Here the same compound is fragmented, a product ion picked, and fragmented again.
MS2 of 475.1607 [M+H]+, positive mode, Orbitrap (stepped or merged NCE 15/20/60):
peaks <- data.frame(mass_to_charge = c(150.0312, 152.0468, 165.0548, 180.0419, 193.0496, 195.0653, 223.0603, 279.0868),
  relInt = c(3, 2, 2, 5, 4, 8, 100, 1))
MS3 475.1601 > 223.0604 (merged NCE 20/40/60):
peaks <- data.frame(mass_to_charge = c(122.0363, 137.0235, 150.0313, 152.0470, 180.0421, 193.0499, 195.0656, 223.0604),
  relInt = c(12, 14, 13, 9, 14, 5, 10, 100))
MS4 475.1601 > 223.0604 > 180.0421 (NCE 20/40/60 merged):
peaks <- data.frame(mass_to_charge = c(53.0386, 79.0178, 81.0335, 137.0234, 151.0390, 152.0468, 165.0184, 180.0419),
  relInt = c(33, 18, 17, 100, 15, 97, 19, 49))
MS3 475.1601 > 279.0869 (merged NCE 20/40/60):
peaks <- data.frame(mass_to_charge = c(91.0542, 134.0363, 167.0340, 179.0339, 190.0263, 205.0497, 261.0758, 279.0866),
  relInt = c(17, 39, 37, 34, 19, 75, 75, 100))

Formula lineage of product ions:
C24H27O10+ -(C13H16O5)-> C11H11O5+ -(C2H3O)-> C9H8O4+
C24H27O10+ -(C10H12O4)-> C14H15O6+
Question: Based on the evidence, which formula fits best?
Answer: C24H26O10
Question: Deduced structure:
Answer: COC(=O)c1cc(OC)cc(OC)c1C(=O)c1c(OC)cc2c(c1O)C1CCC(O)C(C)(O2)O1
